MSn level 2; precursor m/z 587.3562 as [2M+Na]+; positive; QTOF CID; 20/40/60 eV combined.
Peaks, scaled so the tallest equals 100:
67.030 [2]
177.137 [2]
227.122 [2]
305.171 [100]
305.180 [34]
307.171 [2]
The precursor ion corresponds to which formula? C34H44N8Na+
Q: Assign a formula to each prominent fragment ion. 305.171 C17H22N4Na+
Formula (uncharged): C17H22N4
Predicted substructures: secondary amine, benzene ring
SMILES: c1ccc(-n2cnnc2CNCC2CCC3CC3C2)cc1
